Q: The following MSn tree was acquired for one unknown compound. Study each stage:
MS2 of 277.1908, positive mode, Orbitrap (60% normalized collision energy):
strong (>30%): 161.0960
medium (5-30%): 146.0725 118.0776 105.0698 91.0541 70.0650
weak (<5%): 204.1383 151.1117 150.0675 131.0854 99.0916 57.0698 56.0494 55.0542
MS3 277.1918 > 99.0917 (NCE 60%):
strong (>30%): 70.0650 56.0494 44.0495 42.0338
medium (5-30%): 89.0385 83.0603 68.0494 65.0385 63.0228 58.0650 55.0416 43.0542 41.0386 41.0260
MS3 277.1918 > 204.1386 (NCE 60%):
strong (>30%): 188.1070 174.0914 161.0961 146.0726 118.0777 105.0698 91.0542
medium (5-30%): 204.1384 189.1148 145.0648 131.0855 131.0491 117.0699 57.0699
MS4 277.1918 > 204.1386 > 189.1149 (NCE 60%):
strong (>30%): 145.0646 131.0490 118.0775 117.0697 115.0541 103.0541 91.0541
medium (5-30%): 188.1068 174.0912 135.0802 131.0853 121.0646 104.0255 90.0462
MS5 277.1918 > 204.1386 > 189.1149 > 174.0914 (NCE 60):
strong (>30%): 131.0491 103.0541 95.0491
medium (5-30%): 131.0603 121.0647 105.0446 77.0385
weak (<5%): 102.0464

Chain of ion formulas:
C16H25N2O2+ -(C11H14O2)-> C5H11N2+
C16H25N2O2+ -(C3H7NO)-> C13H18NO+ -(CH3)-> C12H15NO+ -(CH3)-> C11H12NO+
{"adduct": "[M+H]+", "formula": "C16H24N2O2", "smiles": "C1(O)CNCCN(C(=O)c2ccc(C(C)(C)C)cc2)C1"}
